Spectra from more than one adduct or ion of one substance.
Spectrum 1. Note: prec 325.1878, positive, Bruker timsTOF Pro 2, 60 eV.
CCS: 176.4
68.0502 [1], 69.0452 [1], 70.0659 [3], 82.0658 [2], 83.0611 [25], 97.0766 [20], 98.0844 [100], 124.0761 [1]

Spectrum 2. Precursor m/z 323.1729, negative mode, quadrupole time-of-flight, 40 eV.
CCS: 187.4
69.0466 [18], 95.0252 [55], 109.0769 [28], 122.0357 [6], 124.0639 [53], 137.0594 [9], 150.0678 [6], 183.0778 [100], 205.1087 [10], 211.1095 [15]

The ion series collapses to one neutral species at 324.1805 from 325.1878 as [M+H]+; 324.1802 from 323.1729 as [M-H]-.
Question: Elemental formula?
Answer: C15H24N4O4
Question: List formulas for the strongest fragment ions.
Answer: from the [M-H]- precursor, 183.0778 C8H11N2O3-; 124.0639 C6H8N2O-; 109.0769 C6H9N2-; 95.0252 C4H3N2O-; 69.0466 C3H5N2-
Question: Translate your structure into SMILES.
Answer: CCCc1noc(CN2CCN(C3(C(=O)O)CCOC3)CC2)n1
